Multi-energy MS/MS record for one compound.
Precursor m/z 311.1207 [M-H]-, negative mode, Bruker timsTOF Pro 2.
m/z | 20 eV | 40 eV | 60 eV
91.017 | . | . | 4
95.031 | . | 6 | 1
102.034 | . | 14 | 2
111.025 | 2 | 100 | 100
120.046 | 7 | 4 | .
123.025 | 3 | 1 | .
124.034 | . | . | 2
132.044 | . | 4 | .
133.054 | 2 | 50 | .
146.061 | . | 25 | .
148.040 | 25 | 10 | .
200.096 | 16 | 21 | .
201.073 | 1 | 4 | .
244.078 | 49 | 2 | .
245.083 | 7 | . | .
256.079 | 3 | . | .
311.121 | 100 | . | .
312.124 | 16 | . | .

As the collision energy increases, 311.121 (C18H16FN2O2-) gives way to 111.025 (C6H4FO-) as the dominant ion.
Q: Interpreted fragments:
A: 244.078 C14H11FNO2-, 200.096 C12H12N2O-, 148.040 C8H6NO2-, 146.061 C9H8NO-, 133.054 C8H7NO-, 111.025 C6H4FO-, 102.034 C7H4N-
Q: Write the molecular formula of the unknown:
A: C18H17FN2O2
Q: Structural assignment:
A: CC(C#N)CNC(=O)c1cccc(COc2cccc(F)c2)c1
